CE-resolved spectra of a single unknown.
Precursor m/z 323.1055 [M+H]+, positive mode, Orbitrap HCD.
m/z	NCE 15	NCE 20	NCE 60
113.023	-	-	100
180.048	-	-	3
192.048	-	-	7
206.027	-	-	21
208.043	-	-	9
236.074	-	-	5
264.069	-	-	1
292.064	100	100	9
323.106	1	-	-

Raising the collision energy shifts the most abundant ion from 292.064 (C14H14NO4S+) to 113.023 (C5H5O3+).
{"formula": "C15H18N2O4S", "smiles": "C1(C(=O)Nc2sc3c(c2C(=O)NC)CCCC3)=COCCO1"}
